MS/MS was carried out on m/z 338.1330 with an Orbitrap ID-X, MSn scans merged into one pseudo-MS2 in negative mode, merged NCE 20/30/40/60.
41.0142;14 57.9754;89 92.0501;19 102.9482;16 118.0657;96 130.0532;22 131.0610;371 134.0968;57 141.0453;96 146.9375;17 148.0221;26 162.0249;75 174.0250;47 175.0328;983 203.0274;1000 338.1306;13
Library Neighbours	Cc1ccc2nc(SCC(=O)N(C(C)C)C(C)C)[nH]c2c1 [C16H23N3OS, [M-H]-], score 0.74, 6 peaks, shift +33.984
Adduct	[M-H]-
Formula	C19H21N3OS
Precursor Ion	C19H20N3OS-
Fragments	203.0274 C10H7N2OS-, 175.0328 C9H7N2S-, 174.0250 C9H6N2S-, 162.0249 C8H6N2S-, 134.0968 C9H12N-, 131.0610 C8H7N2-, 118.0657 C8H8N-
Smiles	Cc1cccc2[nH]c(SCC(=O)N(c3ccccc3)C(C)C)nc12
